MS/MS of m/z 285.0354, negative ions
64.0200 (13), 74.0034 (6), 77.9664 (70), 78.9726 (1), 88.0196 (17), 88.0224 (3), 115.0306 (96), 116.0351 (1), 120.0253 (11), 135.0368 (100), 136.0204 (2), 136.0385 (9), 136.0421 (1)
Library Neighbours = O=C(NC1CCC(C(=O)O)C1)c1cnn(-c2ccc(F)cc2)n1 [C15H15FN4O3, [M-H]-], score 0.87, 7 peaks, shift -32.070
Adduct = [M-H]-
Candidate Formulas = C11H11FN2O4S (+1.1 ppm), C17H6F4 (+7.4 ppm), C8H15O9P (-9.4 ppm); 54 CHNOPSFCl formulas within 10 ppm
Formula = C11H11FN2O4S
Groups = carboxylic acid, nitrile, sulfonamide, benzene ring, aryl fluoride
Smiles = CC(CC(=O)O)NS(=O)(=O)c1cccc(F)c1C#N
Name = (3R)-3-(2-cyano-3-fluorobenzenesulfonamido)butanoic acid
Instrument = Bruker timsTOF Pro 2
Collision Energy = 60 eV
Ccs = 155.5
